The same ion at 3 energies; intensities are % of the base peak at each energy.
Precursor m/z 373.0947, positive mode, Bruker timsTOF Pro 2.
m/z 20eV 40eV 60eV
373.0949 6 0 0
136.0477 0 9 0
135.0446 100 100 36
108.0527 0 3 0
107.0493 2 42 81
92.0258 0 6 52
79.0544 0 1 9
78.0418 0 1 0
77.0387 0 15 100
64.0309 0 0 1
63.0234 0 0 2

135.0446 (C8H7O2+) dominates at low energy and 77.0387 (C6H5+) at high energy.
- Which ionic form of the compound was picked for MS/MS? [M+H]+
- Label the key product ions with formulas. 135.0446 C8H7O2+; 107.0493 C7H7O+; 77.0387 C6H5+
- From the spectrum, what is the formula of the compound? C15H15F3N4O2S
- Predicted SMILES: COc1cccc(C(=O)N2CCN(c3nc(C(F)(F)F)ns3)CC2)c1
